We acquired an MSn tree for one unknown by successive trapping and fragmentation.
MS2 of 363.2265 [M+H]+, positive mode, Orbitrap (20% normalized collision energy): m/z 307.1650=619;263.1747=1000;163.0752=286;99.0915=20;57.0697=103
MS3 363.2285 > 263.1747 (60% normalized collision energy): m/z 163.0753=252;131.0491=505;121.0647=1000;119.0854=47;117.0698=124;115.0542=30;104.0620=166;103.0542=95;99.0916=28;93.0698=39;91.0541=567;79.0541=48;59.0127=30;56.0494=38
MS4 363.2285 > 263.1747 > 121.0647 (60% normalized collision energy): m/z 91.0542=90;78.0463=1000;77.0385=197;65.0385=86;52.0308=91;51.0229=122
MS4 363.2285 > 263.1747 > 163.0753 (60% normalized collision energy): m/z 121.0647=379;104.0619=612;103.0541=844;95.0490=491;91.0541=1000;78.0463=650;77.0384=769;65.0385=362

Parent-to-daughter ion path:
C20H31N2O4+ -(C5H8O2)-> C15H23N2O2+ -(C7H14N2O)-> C8H9O+
C20H31N2O4+ -(C5H8O2)-> C15H23N2O2+ -(C5H12N2)-> C10H11O2+
1. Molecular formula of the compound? C20H30N2O4
2. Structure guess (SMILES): COC(=O)Cc1ccc(CN2CCN(C(=O)OC(C)(C)C)C(C)C2)cc1
